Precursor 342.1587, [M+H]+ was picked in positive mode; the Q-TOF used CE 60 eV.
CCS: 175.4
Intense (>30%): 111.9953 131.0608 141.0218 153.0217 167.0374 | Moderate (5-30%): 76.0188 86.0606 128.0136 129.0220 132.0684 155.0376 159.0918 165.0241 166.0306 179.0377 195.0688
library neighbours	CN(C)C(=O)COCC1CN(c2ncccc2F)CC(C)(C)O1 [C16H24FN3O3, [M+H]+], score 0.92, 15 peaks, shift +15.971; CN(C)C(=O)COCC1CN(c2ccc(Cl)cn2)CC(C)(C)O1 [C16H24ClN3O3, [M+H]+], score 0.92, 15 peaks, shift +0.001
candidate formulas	C9H24ClN9OS (+0.3 ppm), C15H16FN9 (+0.5 ppm), C12H25FN3O5P (-0.5 ppm), C11H21F2N5O5 (+1.0 ppm), C16H24ClN3O3 (+2.4 ppm); 44 CHNOPSFCl formulas within 10 ppm
formula	C16H24ClN3O3
precursor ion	C16H25ClN3O3+
fragments	167.0374 C8H8ClN2+; 141.0218 C6H6ClN2+; 111.9953 C5H3ClN+
smiles	CN(C)C(=O)COCC1CN(c2ncccc2Cl)CC(C)(C)O1
